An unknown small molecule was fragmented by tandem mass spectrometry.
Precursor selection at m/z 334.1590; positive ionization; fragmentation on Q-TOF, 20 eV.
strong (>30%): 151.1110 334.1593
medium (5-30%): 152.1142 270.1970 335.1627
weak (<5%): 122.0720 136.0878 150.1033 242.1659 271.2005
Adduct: [M+H]+
Neutral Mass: 333.1511
Precursor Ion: C17H24N3O2S+
Fragments: 136.0878 C7H10N3+
Formula: C17H23N3O2S
Smiles: Cc1ccc(C)c(CS(=O)(=O)Cc2nnc(C3CCC3)n2C)c1
